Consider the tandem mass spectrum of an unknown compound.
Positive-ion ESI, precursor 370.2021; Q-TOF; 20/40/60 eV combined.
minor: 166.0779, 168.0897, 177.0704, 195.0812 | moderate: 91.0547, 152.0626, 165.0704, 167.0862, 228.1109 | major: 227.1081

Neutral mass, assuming [M+H]+: 370.2021 - 1.0073 = 369.1948 Da.
Searched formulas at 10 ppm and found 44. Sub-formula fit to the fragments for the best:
C13H29FN5O4P +1.9 ppm, 79%
C22H27NO4 +2.2 ppm, 93%
C15H24FN7O3 +6.4 ppm, 73%
Taking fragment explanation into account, C22H27NO4 ranks highest (+2.2 ppm; RDBE 10).
Taking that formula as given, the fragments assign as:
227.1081 C15H15O2+, loss of C7H13NO2
167.0862 C13H11+, loss of C9H17NO4
165.0704 C13H9+, loss of C9H19NO4
152.0626 C12H8+, loss of C10H20NO4
91.0547 C7H7+, loss of C15H21NO4; benzyl/tropylium
Verdict: 9-{[3-(benzyloxy)-4-methoxyphenyl]methyl}-2,6-dioxa-9-azaspiro[4.5]decane, formula C22H27NO4, SMILES COc1ccc(CN2CCOC3(CCOC3)C2)cc1OCc1ccccc1.
